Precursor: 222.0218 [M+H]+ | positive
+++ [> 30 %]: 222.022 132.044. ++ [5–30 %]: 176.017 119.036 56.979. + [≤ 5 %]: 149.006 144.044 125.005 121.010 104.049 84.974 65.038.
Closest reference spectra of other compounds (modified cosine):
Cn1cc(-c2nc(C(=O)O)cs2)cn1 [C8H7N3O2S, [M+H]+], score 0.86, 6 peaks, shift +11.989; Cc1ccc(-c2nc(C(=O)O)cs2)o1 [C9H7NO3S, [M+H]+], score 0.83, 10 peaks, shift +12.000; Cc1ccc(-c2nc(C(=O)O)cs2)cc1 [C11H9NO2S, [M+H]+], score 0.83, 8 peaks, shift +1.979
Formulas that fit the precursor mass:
C10H7NO3S (-0.6 ppm), C8HF2N5O (-1.8 ppm), C5H8ClN5OS (+3.2 ppm), C10H5ClFN3 (-4.9 ppm); 7 CHNOPSFCl formulas within 5 ppm
Deduce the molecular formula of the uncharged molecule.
C10H7NO3S
Precursor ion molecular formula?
C10H8NO3S+
Which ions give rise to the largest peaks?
176.017 C9H6NOS+
Substructures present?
carboxylic acid, phenol, benzene ring, thiazole
Assigned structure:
O=C(O)c1csc(-c2ccc(O)cc2)n1
Instrument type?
Orbitrap ID-X
CE:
NCE 15/20/45/60 merged
